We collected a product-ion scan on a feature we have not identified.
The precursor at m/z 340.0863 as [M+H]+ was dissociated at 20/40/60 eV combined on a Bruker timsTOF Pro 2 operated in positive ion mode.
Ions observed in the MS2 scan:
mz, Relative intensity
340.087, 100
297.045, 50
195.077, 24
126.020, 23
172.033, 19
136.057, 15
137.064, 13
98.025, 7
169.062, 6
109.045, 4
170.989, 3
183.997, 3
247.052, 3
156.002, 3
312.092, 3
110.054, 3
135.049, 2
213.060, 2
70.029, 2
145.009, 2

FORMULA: C15H15ClFN3O3
SMILES: COc1cc(C(=O)N2CCN(c3ccc(F)cc3Cl)CC2)on1
